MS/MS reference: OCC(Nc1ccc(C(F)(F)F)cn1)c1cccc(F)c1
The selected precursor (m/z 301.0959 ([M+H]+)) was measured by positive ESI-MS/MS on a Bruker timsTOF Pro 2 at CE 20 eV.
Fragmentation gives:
productMz = np.array([163.049,139.056,301.097,119.050,121.045,91.055,283.086,97.045,143.042])
intensity = np.array([100,78,30,13,11,10,3,3,2])
label = ["","C8H8FO+","C14H13F4N2O+","C8H7O+","","","C14H11F4N2+","",""]
